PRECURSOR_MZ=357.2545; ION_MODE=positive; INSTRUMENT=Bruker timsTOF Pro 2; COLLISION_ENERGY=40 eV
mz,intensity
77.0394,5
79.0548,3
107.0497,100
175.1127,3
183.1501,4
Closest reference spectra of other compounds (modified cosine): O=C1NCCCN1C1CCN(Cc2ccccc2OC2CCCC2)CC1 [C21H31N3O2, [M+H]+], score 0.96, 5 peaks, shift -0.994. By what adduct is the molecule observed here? [M+H]+. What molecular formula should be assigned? C22H32N2O2. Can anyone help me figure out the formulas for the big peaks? 183.1501 C10H19N2O+, 175.1127 C12H15O+, 107.0497 C7H7O+, 79.0548 C6H7+, 77.0394 C6H5+. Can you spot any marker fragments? 77.0394 = phenyl. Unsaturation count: 8. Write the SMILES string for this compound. O=C1CCCCN1C1CCN(Cc2ccccc2OC2CCCC2)CC1.
